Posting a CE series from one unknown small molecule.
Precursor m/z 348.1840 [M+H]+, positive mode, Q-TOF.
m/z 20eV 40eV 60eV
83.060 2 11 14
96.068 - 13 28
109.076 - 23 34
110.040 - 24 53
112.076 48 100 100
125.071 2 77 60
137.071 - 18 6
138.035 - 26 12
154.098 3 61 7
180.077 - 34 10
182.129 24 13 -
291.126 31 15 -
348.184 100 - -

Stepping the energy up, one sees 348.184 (C17H23FN5O2+) lose its lead to 112.076 (C6H10NO+).
- Which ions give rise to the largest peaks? 291.126 C14H16FN4O2+, 180.077 C8H10N3O2+, 154.098 C7H12N3O+, 138.035 C7H5FNO+, 137.071 C7H9N2O+, 125.071 C6H9N2O+, 112.076 C6H10NO+, 110.040 C6H5FN+
- Give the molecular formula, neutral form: C17H22FN5O2
- Enter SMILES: CN1CCOC(CNC(=O)Cc2ncccc2F)C1c1cncn1C
- What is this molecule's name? 2-(3-fluoropyridin-2-yl)-N-{[(2S,3S)-4-methyl-3-(1-methyl-1H-imidazol-5-yl)morpholin-2-yl]methyl}acetamide
